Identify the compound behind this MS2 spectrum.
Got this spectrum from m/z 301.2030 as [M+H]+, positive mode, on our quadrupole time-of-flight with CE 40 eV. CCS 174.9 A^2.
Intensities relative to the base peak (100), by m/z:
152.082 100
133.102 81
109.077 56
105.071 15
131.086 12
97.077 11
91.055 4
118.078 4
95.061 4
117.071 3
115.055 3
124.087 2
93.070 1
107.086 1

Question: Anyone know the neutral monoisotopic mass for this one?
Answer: 300.1950
Question: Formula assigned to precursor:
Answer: C17H25N4O+
Question: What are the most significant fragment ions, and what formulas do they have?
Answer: 152.082 C7H10N3O+; 133.102 C10H13+; 131.086 C10H11+; 118.078 C9H10+; 109.077 C6H9N2+; 105.071 C8H9+; 97.077 C5H9N2+; 91.055 C7H7+
Question: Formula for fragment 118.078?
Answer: C9H10+
Question: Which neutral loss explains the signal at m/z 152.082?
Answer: C10H15N
Question: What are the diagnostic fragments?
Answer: 91.055 = benzyl/tropylium
Question: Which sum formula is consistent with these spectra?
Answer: C17H24N4O
Question: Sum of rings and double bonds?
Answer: 8
Question: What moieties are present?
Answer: urea; benzene ring; pyrazole
Question: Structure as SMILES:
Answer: Cc1cc(CNC(=O)NC(C)c2cccc(C)c2C)n(C)n1
